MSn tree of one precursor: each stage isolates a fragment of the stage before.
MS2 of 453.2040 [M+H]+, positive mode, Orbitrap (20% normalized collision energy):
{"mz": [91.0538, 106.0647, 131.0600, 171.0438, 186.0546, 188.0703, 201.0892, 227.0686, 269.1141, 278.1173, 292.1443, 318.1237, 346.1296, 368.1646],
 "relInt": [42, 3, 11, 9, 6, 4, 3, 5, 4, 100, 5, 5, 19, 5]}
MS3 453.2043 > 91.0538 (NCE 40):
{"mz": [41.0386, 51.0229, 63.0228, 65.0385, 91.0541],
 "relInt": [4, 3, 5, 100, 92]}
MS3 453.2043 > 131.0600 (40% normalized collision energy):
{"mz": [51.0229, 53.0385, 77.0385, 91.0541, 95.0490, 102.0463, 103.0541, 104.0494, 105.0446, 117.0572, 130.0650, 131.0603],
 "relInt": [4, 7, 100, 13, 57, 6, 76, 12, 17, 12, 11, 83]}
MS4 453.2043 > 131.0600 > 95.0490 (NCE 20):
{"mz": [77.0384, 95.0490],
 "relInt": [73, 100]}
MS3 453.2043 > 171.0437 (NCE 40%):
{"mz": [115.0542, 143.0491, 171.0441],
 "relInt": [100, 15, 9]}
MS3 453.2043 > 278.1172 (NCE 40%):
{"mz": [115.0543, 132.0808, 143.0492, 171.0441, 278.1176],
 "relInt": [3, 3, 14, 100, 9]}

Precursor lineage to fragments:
C26H25N6O2+ -(C19H18N6O2)-> C7H7+
C26H25N6O2+ -(C8H9N5)-> C18H16NO2+
FORMULA: C26H24N6O2
SMILES: CC1=C(C(=O)Nc2ccccc2C)C(c2ccccc2OCc2ccccc2)n2nnnc2N1
NAME: 7-[2-(benzyloxy)phenyl]-5-methyl-N-(2-methylphenyl)-4,7-dihydrotetraazolo[1,5-a]pyrimidine-6-carboxamide
